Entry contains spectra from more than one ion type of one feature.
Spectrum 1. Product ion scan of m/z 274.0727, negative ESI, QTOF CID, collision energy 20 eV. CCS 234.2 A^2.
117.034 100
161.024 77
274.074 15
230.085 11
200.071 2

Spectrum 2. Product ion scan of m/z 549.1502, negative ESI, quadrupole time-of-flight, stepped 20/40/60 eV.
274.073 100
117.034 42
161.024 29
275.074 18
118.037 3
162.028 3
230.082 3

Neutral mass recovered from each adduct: 275.0800 from 274.0727 as [M-H]-; 275.0787 from 549.1502 as [2M-H]-.
Formula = C14H13NO5
Fragments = from the [M-H]- precursor, 230.085 C13H12NO3-; 117.034 C8H5O-
Smiles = O=C(O)C1COCCN1C(=O)c1cc2ccccc2o1
